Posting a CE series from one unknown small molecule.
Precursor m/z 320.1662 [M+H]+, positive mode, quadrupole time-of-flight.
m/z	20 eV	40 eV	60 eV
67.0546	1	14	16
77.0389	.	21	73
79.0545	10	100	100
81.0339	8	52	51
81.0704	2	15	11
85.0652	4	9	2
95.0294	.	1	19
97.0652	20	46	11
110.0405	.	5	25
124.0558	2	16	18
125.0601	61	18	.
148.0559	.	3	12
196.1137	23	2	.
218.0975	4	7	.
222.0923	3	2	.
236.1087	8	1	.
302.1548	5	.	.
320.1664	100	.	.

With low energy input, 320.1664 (C18H23FNO3+) is the prominent product ion; with high energy input, 79.0545 (C6H7+) is.
- Which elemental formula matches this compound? C18H22FNO3
- Connectivity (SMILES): O=C(C1CC2CCC1O2)N(c1cccc(F)c1)C1CCOCC1
- Proper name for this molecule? (1S,2R,4R)-N-(3-fluorophenyl)-N-(oxan-4-yl)-7-oxabicyclo[2.2.1]heptane-2-carboxamide
